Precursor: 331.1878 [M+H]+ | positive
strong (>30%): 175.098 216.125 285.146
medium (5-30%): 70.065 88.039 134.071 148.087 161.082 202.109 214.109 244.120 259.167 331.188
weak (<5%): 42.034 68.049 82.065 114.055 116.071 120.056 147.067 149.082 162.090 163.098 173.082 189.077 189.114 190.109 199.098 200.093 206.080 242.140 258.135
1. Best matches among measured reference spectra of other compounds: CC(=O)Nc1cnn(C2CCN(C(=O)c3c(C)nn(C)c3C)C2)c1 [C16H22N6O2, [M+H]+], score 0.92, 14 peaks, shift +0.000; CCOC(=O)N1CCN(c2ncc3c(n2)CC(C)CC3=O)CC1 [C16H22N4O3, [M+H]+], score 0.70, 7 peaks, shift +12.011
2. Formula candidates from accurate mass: C16H22N6O2 (+0.3 ppm), C12H27FN2O7 (+0.9 ppm), C10H28Cl2N8 (-2.6 ppm), C11H23ClN10 (+2.9 ppm), C14H27N4O3P (-4.7 ppm); 16 CHNOPSFCl formulas within 5 ppm
3. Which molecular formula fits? C16H22N6O2
4. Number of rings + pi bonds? 9
5. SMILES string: CCOC(=O)N1CCN(c2nccnc2-n2nc(C)cc2C)CC1
6. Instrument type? Orbitrap ID-X
7. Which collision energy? 45% (normalized)
